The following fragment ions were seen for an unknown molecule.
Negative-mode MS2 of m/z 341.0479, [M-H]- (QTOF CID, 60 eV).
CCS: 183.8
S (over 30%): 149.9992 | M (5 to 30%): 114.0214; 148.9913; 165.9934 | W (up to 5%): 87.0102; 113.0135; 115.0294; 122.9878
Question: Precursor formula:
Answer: C13H14ClN4O3S-
Question: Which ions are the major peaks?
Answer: 148.9913 C7H2ClN2-; 115.0294 C7H3N2-
Question: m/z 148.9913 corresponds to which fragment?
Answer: C7H2ClN2-
Question: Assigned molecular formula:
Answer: C13H15ClN4O3S
Question: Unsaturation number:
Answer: 8
Question: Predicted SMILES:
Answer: CN1CCN(S(=O)(=O)c2c[nH]c3ncc(Cl)cc23)CCC1=O
